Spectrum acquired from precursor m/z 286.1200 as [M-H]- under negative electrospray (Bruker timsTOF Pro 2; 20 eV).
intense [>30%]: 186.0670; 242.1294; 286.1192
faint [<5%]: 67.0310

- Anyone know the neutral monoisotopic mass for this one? 287.1270
- Composition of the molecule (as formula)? C15H17N3O3
- Main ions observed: 242.1294 C14H16N3O-, 186.0670 C10H8N3O-
- Functional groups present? carboxylic acid; amide; benzene ring; pyrazole
- Structure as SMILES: CC(C)(C)n1cc(C(=O)Nc2ccc(C(=O)O)cc2)cn1
